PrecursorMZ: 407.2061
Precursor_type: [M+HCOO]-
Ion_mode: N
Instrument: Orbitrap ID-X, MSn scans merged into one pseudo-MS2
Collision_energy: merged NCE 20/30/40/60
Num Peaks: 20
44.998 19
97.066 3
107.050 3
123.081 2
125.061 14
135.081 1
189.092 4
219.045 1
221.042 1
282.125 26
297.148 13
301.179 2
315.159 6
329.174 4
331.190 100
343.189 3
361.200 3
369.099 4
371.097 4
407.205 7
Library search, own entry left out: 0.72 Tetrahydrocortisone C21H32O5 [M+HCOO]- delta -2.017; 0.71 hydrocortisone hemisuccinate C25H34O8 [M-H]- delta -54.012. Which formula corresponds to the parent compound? C21H30O5. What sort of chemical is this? Hydroxysteroids. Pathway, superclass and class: Terpenoids / Steroids / Pregnane steroids. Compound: hydrocortisone. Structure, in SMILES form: CC12CCC(=O)C=C1CCC1C2C(O)CC2(C)C1CCC2(O)C(=O)CO. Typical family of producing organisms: Hominidae.
